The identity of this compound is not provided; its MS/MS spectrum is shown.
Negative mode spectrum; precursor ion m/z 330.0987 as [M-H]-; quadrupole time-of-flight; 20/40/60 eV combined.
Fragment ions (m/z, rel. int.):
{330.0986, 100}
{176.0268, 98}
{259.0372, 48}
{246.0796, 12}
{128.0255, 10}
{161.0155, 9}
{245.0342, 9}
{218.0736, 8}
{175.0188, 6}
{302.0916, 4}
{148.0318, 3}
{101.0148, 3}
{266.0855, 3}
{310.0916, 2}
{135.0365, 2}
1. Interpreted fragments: 246.0796 C11H9FN5O-
2. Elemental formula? C13H13F4N5O
3. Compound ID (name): 3,3,3-trifluoro-N-{3-fluoro-4-[1-(propan-2-yl)-1H-1,2,3,4-tetrazol-5-yl]phenyl}propanamide
4. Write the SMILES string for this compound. CC(C)n1nnnc1-c1ccc(NC(=O)CC(F)(F)F)cc1F
